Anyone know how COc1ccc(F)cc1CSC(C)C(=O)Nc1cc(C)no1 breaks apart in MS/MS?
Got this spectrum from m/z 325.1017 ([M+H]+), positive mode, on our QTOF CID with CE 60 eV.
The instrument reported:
82.0292 5
83.0298 17
99.0560 8
109.0454 100
111.0609 4
139.0563 6
